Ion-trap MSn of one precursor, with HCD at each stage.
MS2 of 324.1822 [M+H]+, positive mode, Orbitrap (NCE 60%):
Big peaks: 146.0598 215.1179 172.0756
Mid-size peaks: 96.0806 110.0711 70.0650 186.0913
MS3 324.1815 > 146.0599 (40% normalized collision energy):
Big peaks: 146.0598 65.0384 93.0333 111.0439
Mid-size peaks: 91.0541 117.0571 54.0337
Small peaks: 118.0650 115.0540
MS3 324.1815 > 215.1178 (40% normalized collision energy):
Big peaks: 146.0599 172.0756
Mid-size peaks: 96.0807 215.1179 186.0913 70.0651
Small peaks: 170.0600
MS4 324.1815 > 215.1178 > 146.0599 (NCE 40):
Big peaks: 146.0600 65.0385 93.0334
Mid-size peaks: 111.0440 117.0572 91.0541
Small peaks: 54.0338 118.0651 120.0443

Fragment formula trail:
C18H22N5O+ -(C9H14N4)-> C9H8NO+
C18H22N5O+ -(C5H7N3)-> C13H15N2O+ -(C4H7N)-> C9H8NO+
1. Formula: C18H21N5O
2. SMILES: c1ccc2oc(C3CCCN(Cc4nnc5n4CCC5)C3)nc2c1
